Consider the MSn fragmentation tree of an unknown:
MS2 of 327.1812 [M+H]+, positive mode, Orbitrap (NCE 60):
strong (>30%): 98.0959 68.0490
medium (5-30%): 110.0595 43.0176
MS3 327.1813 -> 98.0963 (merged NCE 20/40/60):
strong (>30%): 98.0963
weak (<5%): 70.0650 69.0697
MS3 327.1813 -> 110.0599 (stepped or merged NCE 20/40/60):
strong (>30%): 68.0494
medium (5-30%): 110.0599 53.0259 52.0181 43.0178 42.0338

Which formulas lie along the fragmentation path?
C18H23N4O2+ -(C12H11N3O2)-> C6H12N+
C18H23N4O2+ -(C12H15N3O)-> C6H8NO+
Which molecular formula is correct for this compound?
C18H22N4O2
Identify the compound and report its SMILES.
Cc1onc(C)c1CN1CCC(COc2cc(C#N)ccn2)CC1
